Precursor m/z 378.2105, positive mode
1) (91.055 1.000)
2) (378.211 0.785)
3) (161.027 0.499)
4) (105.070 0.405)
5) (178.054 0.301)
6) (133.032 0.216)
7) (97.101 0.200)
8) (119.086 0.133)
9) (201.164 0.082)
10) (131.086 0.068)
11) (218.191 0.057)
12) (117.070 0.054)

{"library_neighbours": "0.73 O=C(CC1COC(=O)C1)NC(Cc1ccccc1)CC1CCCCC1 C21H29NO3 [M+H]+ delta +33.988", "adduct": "[M+H]+", "formula": "C21H31NO3S", "precursor_ion": "C21H32NO3S+", "fragments": "161.027 C6H9O3S+; 105.070 C8H9+; 91.055 C7H7+", "rdbe": "7", "smiles": "O=C(CC1CCS(=O)(=O)C1)NC(Cc1ccccc1)CC1CCCCC1", "instrument": "Bruker timsTOF Pro 2", "collision_energy": "stepped 20/40/60 eV", "ccs": "194.2"}
